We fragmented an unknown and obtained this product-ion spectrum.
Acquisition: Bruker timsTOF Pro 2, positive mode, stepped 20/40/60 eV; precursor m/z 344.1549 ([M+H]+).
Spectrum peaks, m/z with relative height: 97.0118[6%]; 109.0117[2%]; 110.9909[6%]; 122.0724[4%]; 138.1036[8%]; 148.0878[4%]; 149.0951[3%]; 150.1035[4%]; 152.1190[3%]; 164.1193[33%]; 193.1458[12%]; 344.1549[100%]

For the [M+H]+ case the neutral comes to 344.1549 - 1.0073 = 343.1476 Da.
Taking C17H21N5OS from the 50 candidates at 10 ppm (+2.7 ppm error, RDBE 10).
Product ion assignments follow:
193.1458 C10H17N4+, loss of C7H5NOS
164.1193 C9H14N3+, loss of C8H8N2OS
150.1035 C8H12N3+, loss of C9H10N2OS
148.0878 C8H10N3+, loss of C9H12N2OS
138.1036 C7H12N3+, loss of C10H10N2OS
122.0724 C6H8N3+, loss of C11H14N2OS
Portions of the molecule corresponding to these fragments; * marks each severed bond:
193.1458 *CNC1CCc2nc(C(C)C)nn2C1
164.1193 *C1CCc2nc(C(C)C)nn2C1
Assigned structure CC(C)c1nc2n(n1)CC(NCc1cc(-c3cccs3)on1)CC2; molecular formula C17H21N5OS.
